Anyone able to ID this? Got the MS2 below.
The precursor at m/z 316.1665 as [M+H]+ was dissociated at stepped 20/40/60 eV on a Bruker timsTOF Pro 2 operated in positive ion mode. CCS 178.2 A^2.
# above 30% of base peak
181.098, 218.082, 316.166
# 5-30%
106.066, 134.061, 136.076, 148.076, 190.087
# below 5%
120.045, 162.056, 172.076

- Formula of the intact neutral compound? C17H21N3O3
- Functional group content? amide; benzene ring
- Putative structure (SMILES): CC(C)(C)c1noc(CCC(=O)N2CCOc3ccccc32)n1
- Substance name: 3-(3-tert-butyl-1,2,4-oxadiazol-5-yl)-1-(3,4-dihydro-2H-1,4-benzoxazin-4-yl)propan-1-one
